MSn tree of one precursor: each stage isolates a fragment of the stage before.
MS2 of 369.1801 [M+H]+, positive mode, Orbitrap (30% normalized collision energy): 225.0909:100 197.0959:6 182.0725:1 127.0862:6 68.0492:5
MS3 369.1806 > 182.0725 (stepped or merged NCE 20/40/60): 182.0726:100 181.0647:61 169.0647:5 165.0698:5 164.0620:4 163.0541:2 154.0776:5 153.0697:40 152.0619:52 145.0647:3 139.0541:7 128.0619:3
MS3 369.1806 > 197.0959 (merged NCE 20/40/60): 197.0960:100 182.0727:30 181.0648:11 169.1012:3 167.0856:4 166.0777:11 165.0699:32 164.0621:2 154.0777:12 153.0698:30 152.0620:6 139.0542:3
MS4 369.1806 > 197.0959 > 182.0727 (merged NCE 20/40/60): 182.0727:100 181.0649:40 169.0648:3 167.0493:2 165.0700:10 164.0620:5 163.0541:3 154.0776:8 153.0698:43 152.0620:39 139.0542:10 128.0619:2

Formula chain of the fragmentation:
C21H25N2O4+ -(C8H15N2O3)-> C13H10O+
C21H25N2O4+ -(C7H12N2O3)-> C14H13O+ -(CH3)-> C13H10O+
formula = C21H24N2O4
smiles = N1(C(=O)c2cc(OC)ccc2-c2ccccc2C)CC(O)C(CC(N)=O)C1
name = rac-2-[(3R,4S)-4-hydroxy-1-{4-methoxy-2'-methyl-[1,1'-biphenyl]-2-carbonyl}pyrrolidin-3-yl]acetamide
